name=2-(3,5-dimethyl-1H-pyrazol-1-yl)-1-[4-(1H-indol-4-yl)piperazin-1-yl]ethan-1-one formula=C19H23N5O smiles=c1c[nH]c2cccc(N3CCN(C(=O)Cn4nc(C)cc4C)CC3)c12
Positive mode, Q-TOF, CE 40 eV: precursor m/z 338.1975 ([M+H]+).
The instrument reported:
| 109.076 | 100 | <C6H9N2+>,
| 159.092 | 22 | <C10H11N2+>,
| 137.071 | 16 | <C7H9N2O+>,
| 202.134 | 16 | <C12H16N3+>,
| 180.113 | 7 | <C9H14N3O+>,
| 157.076 | 7 | <C10H9N2+>,
| 171.092 | 6 | <C11H11N2+>,
| 212.118 | 6 | <C13H14N3+>
